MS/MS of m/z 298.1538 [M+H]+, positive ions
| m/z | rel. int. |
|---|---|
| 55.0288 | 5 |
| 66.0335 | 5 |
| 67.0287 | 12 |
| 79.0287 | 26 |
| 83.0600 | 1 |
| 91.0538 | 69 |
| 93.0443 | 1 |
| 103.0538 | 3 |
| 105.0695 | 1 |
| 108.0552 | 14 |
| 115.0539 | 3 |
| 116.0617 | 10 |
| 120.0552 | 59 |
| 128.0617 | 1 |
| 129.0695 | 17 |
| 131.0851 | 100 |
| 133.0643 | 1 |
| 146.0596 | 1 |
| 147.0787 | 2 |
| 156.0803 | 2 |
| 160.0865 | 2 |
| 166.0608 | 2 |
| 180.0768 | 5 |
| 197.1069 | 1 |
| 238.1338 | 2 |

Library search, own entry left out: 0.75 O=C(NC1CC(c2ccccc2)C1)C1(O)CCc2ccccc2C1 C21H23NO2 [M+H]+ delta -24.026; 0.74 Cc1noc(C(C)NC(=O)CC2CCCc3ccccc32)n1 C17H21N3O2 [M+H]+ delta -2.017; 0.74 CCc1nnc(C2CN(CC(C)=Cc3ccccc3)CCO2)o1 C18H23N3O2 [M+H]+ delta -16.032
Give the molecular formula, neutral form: C17H19N3O2
Deduce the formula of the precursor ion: C17H20N3O2+
Write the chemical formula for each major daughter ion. 131.0851 C10H11+; 129.0695 C10H9+; 120.0552 C6H6N3+; 108.0552 C5H6N3+; 91.0538 C7H7+
Telltale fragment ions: 91.0538 = benzyl/tropylium
List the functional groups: ester, methoxy, benzene ring, pyrrolidine, pyrimidine
Predicted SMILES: COC(=O)c1cc(C)nc(N2CCC(c3ccccc3)C2)n1
Instrument: Orbitrap ID-X
CE: NCE 60%
